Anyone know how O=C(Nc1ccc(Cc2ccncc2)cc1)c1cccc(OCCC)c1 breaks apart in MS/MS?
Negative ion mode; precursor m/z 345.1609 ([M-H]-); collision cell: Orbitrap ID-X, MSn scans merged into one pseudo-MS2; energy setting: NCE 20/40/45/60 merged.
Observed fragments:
345.161   100 = C22H21N2O2-; 302.106   61 = C19H14N2O2-; 209.072   41 = C13H9N2O-; 92.027   33 = C6H4O-; 301.098   13 = C19H13N2O2-
303.114   8 = C19H15N2O2-; 301.078   8; 93.034   8 = C6H5O-; 108.022   7
